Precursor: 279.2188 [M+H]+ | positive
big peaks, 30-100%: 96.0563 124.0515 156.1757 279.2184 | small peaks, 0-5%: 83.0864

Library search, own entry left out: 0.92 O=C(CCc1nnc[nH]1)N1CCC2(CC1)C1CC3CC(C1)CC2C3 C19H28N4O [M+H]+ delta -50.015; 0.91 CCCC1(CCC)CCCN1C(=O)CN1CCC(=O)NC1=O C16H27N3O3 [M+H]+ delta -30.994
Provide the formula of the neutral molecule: C15H26N4O
Rings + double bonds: 5
Structural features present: amide
Proposed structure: CCC1(CC)CCCN(C(=O)CCc2nnc[nH]2)CC1
Which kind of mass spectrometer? Bruker timsTOF Pro 2
CE: 20/40/60 eV combined
CCS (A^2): 170.5
